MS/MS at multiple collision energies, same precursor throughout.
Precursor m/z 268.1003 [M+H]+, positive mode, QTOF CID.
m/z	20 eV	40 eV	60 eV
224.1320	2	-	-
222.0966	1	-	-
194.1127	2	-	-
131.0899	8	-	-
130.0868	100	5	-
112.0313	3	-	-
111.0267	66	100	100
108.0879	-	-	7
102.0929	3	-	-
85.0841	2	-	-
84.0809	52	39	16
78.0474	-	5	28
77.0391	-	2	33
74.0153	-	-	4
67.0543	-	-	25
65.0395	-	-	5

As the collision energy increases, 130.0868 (C6H12NO2+) gives way to 111.0267 (C6H7S+) as the dominant ion.
{"fragments": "130.0868 C6H12NO2+; 111.0267 C6H7S+; 84.0809 C5H10N+; 67.0543 C5H7+", "formula": "C13H17NO3S", "name": "2-[N-cyclopropyl-2-(5-methylthiophen-2-yl)acetamido]propanoic acid", "smiles": "Cc1ccc(CC(=O)N(C2CC2)C(C)C(=O)O)s1"}
